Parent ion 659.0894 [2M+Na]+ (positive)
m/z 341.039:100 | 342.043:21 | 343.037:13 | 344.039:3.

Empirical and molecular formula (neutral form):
C15H14N2O2S2
MS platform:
Bruker timsTOF Pro 2
Which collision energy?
stepped 20/40/60 eV
Collision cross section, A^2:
252.6
